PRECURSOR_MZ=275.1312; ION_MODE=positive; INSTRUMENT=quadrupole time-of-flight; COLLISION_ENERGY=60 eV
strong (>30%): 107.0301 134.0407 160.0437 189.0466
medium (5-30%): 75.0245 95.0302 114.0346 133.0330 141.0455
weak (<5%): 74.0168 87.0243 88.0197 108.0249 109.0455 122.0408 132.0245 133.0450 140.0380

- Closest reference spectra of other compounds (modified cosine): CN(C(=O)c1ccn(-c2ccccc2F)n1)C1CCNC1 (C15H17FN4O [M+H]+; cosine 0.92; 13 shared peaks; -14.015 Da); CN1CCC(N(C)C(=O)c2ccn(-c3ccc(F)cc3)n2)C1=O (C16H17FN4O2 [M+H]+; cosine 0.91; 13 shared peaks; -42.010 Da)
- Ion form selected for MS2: [M+H]+
- Give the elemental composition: C14H15FN4O
- SMILES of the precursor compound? NC1CCN(C(=O)c2ccn(-c3cccc(F)c3)n2)C1
